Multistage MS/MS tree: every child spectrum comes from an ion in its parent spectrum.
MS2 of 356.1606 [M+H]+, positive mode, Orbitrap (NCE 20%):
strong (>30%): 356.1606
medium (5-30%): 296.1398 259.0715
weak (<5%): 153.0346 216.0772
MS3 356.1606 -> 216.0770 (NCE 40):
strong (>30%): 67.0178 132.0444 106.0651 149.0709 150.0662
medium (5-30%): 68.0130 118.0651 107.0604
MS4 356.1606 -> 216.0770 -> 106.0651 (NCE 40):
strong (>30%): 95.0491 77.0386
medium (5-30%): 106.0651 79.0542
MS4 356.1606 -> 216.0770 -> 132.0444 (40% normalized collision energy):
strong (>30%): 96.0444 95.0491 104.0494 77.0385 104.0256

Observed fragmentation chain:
C19H22N3O4+ -(C8H12O2)-> C11H10N3O2+ -(C4H2N2O2)-> C7H8N+
Assigned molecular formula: C19H21N3O4. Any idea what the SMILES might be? COC(=O)Cc1cc(=O)n(-c2ccc(C(=O)N3C4CCC3CC4)cc2)[nH]1.
